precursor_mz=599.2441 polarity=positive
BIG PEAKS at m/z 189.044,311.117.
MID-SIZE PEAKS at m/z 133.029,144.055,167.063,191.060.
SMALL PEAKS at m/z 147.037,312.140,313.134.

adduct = [2M+Na]+
neutral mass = 288.1274
formula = C16H17FN2O2
fragments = 311.117 C16H17FN2NaO2+
instrument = Bruker timsTOF Pro 2
collision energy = 60 eV
ccs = 243.3
